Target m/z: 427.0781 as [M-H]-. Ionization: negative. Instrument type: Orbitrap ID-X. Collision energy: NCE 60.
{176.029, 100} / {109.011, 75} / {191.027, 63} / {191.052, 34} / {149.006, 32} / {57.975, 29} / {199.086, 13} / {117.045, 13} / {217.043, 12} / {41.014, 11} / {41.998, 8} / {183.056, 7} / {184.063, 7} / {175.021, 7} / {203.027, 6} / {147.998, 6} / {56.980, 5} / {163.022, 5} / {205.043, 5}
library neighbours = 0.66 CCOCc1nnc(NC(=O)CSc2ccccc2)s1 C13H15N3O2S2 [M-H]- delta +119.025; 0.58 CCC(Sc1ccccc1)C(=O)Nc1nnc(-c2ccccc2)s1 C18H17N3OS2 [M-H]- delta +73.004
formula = C21H20N2O4S2
fragments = 217.043 C11H9N2OS-, 203.027 C10H7N2OS-, 149.006 C8H5OS-, 147.998 C8H4OS-, 109.011 C6H5S-, 57.975 CNS-, 56.980 C2HS-, 41.998 CNO-
rdbe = 13
groups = carboxylic acid, amide, methoxy, thioether, benzene ring, thiazole
smiles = c1cc(OC)ccc1-c1nc(NC(=O)CSc2ccccc2)sc1CCC(=O)O
